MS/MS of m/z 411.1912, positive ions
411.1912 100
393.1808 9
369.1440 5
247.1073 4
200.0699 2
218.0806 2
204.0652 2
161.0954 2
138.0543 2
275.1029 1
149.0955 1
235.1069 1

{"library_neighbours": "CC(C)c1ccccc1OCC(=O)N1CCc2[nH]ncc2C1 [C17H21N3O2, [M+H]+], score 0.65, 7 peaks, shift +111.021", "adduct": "[M+H]+", "neutral_mass": "410.1842", "formula": "C23H26N2O5", "precursor_ion": "C23H27N2O5+", "smiles": "CC(C)c1ccc(OCC(=O)NCC2CC(=O)N(c3ccc4c(c3)OCO4)C2)cc1", "instrument": "Orbitrap ID-X", "collision_energy": "NCE 20"}
